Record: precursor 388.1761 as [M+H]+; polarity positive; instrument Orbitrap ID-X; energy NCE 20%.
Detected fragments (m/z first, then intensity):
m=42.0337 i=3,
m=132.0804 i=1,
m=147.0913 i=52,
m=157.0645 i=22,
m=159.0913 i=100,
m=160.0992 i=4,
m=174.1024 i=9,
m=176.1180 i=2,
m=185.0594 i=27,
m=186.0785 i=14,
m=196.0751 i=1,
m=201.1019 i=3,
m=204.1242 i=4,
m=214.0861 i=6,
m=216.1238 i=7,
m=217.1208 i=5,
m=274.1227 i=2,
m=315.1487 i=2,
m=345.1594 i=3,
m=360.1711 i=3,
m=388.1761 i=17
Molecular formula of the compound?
C22H21N5O2
Enter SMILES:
Cc1ccc(-n2nnnc2CNC(=O)COc2ccc3ccccc3c2)cc1C
